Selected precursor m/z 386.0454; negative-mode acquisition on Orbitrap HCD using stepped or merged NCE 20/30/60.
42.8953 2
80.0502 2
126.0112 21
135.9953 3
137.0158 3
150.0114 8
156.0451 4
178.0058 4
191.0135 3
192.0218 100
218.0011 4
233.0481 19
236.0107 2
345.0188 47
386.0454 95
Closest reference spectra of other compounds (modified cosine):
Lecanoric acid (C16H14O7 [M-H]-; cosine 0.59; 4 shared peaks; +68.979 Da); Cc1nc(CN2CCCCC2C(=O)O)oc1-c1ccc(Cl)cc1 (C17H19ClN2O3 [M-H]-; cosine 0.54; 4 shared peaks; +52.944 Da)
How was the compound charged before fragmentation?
[M-H]-
Monoisotopic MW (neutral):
387.0541
Which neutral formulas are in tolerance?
C15H7F2N7O4 (-0.2 ppm), C12H16F3N3O4S2 (-2.0 ppm), C19H15Cl2N3O2 (-3.8 ppm); 96 CHNOPSFCl formulas within 5 ppm
What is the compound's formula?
C19H15Cl2N3O2
Structure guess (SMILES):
Cc1cc(C(=CNc2ccc(Cl)cc2)C(=O)Nc2ccc(Cl)cc2)on1
Any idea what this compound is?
CCMI
